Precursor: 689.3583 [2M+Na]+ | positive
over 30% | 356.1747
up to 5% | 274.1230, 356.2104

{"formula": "C18H24FN3O2", "fragments": "356.1747 C18H24FN3NaO2+", "instrument": "Bruker timsTOF Pro 2", "collision_energy": "60 eV", "ccs": "244.8"}
